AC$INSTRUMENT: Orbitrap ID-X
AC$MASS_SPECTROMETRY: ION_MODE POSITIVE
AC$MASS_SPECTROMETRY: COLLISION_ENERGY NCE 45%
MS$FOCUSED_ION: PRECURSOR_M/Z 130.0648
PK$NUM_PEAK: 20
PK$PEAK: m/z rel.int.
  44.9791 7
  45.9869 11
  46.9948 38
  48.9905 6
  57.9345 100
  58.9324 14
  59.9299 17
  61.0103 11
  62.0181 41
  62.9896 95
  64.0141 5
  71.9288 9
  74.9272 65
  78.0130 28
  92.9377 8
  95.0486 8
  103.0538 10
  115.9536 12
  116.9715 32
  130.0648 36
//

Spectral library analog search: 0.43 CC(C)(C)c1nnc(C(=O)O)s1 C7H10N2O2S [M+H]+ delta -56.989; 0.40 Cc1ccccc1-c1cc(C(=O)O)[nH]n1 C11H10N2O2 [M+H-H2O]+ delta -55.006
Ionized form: [M+H-2H2O]+
Formula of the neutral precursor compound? C9H11NO2
